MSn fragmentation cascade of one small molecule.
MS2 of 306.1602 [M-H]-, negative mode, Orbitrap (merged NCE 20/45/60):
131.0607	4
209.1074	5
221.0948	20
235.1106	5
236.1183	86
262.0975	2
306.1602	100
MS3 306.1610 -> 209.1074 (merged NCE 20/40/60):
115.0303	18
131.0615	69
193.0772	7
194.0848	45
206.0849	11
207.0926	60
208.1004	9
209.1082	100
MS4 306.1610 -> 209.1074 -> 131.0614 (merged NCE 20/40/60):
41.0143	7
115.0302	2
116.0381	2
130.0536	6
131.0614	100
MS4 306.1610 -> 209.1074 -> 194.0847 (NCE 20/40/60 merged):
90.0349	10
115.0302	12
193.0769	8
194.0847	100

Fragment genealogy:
C19H20N3O- -(C5H7NO)-> C14H13N2- -(C6H6)-> C8H7N2-
C19H20N3O- -(C5H7NO)-> C14H13N2- -(CH3)-> C13H10N2-
formula: C19H21N3O
smiles: CCCC(=O)Nc1cc(-c2nc3ccc(C)cc3[nH]2)ccc1C
name: N-[2-METHYL-5-(6-METHYL-1H-1,3-BENZODIAZOL-2-YL)PHENYL]BUTANAMIDE
